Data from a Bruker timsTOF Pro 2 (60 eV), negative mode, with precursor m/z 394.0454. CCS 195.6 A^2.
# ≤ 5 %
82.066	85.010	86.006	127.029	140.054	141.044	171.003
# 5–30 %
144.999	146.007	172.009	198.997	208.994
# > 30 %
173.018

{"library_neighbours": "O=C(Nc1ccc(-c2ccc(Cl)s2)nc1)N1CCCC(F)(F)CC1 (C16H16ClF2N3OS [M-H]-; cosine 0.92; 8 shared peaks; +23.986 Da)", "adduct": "[M-H]-", "neutral_mass": "395.0529", "formula": "C17H18ClN3O2S2", "fragments": "208.994 C9H6ClN2S-; 198.997 C10H3N2OS-; 173.018 C9H5N2S-; 172.009 C9H4N2S-; 140.054 C7H10NS-", "smiles": "O=C(Nc1ccc(-c2ccc(Cl)s2)nc1)N1CCC2CCC(C1)S2=O", "name": "N-[6-(5-chlorothiophen-2-yl)pyridin-3-yl]-9-oxo-9lambda4-thia-3-azabicyclo[4.2.1]nonane-3-carboxamide"}
